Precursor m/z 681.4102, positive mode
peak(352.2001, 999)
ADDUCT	[2M+Na]+
FORMULA	C19H27N3O2
INSTRUMENT	Bruker timsTOF Pro 2
COLLISION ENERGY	40 eV
CCS	271.6
